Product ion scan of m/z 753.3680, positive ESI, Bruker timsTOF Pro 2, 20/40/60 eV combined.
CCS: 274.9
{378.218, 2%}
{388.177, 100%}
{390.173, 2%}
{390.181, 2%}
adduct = [2M+Na]+
formula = C17H27N5O2S
